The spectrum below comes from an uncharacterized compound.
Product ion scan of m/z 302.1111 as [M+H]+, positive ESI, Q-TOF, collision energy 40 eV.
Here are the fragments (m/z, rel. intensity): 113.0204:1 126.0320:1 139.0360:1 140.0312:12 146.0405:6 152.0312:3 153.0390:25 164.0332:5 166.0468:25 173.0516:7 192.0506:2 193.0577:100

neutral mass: 301.1027
fragments: 193.0577 C10H7F2N2+, 164.0332 C9H4F2N+, 146.0405 C9H5FN+
formula: C16H13F2N3O
rdbe: 11
smiles: Cc1ccn(Cc2ccn(-c3ccc(F)cc3F)n2)c(=O)c1
name: 1-{[1-(2,4-difluorophenyl)-1H-pyrazol-3-yl]methyl}-4-methyl-1,2-dihydropyridin-2-one
